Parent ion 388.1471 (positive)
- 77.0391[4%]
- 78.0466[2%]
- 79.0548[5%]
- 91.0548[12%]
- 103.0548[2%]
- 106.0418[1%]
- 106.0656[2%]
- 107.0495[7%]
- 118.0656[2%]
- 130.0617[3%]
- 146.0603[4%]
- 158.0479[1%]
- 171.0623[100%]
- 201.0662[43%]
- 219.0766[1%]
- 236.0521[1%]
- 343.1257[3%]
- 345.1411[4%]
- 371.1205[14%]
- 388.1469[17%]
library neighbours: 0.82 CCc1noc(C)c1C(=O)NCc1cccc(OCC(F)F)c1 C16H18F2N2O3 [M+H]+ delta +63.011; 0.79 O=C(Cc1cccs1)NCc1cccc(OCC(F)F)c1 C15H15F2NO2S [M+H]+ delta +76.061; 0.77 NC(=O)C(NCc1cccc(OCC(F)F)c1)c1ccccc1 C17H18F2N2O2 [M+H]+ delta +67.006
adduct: [M+H]+
candidate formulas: C20H19F2N3O3 (+1.0 ppm), C21H26NO2PS (-6.1 ppm), C18H27ClNO4P (+8.3 ppm), C15H17F4N7O (-8.4 ppm), C18H21N5O3S (+8.6 ppm); 106 CHNOPSFCl formulas within 10 ppm
formula: C20H19F2N3O3
precursor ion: C20H20F2N3O3+
fragments: 371.1205 C20H17F2N2O3+, 201.0662 C11H9N2O2+, 171.0623 C9H9F2O+, 146.0603 C9H8NO+, 107.0495 C7H7O+, 91.0548 C7H7+, 79.0548 C6H7+, 77.0391 C6H5+
neutral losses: H3N (ammonia) to 371.1205
diagnostic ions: 91.0548 = benzyl/tropylium; 77.0391 = phenyl
rdbe: 12
smiles: Cc1ccc(-n2[nH]c(C(=O)NCc3cccc(OCC(F)F)c3)cc2=O)cc1
instrument: Bruker timsTOF Pro 2
collision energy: 20/40/60 eV combined
ccs: 201.2
